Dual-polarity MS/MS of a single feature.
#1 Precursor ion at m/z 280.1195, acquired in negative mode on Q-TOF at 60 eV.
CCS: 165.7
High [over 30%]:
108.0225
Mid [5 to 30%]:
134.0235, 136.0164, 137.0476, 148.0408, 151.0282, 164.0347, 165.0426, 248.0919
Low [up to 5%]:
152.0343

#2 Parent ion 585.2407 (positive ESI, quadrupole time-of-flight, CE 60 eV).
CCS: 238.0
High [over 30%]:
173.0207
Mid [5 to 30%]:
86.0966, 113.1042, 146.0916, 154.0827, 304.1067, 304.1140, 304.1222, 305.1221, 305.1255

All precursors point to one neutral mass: 281.1268 from 280.1195 as [M-H]-, 281.1257 from 585.2407 as [2M+Na]+.
Top-ranked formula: C14H19NO5
Top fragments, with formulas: from the [2M+Na]+ precursor, 304.1140 C14H19NNaO5+, 173.0207 C8H6NaO3+, 154.0827 C6H13NNaO2+, 86.0966 C5H12N+
Top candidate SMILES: COc1cccc(C(=O)NCC2(O)CCOC2C)c1O
